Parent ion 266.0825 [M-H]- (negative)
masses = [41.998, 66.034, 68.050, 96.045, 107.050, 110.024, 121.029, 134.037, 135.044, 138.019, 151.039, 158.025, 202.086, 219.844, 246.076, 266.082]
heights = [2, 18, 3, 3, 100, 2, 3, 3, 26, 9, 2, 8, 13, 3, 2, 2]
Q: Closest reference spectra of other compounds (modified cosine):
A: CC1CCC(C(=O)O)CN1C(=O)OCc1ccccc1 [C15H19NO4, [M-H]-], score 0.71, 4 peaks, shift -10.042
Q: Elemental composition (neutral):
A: C13H14FNO4
Q: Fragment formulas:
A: 135.044 C8H7O2-, 107.050 C7H7O-, 66.034 C4H4N-
Q: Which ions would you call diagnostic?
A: 41.998 = cyanate
Q: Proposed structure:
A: O=C(O)C1CC(F)CN1C(=O)OCc1ccccc1
Q: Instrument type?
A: Orbitrap ID-X
Q: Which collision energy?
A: NCE 30
